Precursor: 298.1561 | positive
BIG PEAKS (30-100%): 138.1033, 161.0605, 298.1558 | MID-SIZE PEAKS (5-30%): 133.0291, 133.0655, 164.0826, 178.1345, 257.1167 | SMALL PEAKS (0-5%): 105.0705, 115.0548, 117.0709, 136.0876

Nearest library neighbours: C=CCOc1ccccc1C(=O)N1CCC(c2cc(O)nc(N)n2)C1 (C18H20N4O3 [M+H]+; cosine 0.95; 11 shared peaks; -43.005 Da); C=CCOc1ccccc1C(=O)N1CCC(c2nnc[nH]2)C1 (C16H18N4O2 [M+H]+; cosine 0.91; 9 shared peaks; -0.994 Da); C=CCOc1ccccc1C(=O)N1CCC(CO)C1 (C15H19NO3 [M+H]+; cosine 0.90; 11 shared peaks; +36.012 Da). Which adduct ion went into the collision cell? [M+H]+. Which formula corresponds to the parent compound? C17H19N3O2. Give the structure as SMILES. C=CCOc1ccccc1C(=O)N1CCC(c2ncc[nH]2)C1. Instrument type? Bruker timsTOF Pro 2. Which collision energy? 20 eV. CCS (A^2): 167.4.
